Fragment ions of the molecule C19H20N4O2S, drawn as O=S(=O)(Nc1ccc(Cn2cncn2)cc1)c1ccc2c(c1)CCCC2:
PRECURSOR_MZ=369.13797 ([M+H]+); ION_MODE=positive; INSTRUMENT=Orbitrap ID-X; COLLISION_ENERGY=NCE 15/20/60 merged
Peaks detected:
# +++ > 30 %
159.09126; 300.10548
# ++ 5–30 %
91.05383; 129.06947; 131.08526; 149.09570
# + ≤ 5 %
116.06164; 195.04755; 236.14341
